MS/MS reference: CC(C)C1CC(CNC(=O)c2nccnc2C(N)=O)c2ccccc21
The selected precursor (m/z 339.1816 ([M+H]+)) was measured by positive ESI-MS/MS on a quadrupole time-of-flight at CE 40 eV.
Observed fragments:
117.0705:100 131.0861:37 115.0548:6 91.0548:5 150.0303:4 173.1337:2
CCS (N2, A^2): 177.8
